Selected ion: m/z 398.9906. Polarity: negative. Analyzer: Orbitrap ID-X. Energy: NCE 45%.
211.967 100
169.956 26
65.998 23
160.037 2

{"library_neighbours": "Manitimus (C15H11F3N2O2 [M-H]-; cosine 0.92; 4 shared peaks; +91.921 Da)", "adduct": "[M-H]-", "formula": "C17H9Cl2F3N2O2", "fragments": "211.967 C9H4Cl2NO-; 65.998 C3NO-", "smiles": "c1c(Cl)cc(Cl)cc1C(O)=C(C#N)C(=O)Nc1ccc(C(F)(F)F)cc1", "name": "TPC2-A1-N"}
